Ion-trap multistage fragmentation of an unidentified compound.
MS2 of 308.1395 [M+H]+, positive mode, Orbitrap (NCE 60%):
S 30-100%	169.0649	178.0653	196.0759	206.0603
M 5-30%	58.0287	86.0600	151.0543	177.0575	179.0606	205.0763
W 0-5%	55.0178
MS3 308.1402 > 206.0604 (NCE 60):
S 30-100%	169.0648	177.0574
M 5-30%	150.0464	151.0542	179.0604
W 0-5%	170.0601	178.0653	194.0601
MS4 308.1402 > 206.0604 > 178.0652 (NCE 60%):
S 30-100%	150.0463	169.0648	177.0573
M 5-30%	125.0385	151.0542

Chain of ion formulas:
C18H18N3O2+ -(C4H10N2O)-> C14H8NO+ -(CO)-> C13H8N+
From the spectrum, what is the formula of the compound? C18H17N3O2
Report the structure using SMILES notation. CNC(=O)CCNC(=O)c1ccccc1-c1ccccc1C#N
